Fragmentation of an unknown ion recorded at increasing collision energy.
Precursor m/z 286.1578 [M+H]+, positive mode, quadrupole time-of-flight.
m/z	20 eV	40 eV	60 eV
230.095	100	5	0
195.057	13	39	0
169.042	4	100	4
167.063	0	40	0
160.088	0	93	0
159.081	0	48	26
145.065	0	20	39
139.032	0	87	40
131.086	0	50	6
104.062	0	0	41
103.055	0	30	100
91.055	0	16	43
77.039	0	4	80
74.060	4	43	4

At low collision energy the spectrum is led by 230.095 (C11H17ClNO2+); at high energy, 103.055 (C8H7+) takes over.
fragments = 230.095 C11H17ClNO2+; 195.057 C11H12ClO+; 169.042 C9H10ClO+; 167.063 C10H12Cl+; 159.081 C11H11O+; 145.065 C10H9O+; 139.032 C8H8Cl+; 131.086 C10H11+
formula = C15H24ClNO2
name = 1-(tert-butylamino)-3-(4-chloro-3,5-dimethylphenoxy)propan-2-ol
smiles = Cc1cc(OCC(O)CNC(C)(C)C)cc(C)c1Cl
